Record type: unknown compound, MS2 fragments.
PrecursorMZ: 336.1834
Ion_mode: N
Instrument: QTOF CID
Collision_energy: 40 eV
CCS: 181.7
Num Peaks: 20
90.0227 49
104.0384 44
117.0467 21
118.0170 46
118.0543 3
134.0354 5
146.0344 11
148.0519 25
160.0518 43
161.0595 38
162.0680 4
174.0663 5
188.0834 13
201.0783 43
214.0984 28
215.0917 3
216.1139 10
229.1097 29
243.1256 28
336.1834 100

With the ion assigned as [M-H]-, the free molecule has mass 336.1834 + 1.0073 = 337.1907.
Q: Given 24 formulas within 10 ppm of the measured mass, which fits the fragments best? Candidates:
C19H23N5O +1.2 ppm, 98%
C16H24FN5O2 -2.2 ppm, 98%
C16H27N5OS -8.8 ppm, 98%
Rather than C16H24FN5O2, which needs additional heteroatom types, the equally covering C19H23N5O is selected (+1.2 ppm, RDBE 11).
Interpretation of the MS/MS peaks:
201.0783 C10H9N4O-, loss of C9H13N
161.0595 C8H7N3O-, loss of C11H15N2
160.0518 C8H6N3O-, loss of C11H16N2
104.0384 C6H4N2-, loss of C13H18N3O
90.0227 C5H2N2-, loss of C14H20N3O
Putative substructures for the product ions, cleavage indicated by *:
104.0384 *N(*)Cc1ccccn1
90.0227 *c1cc(C#N)c[nH]1
Compound: CN(Cc1ccccn1)C1CCCN(C(=O)c2cc(C#N)c[nH]2)CC1; Formula: C19H23N5O
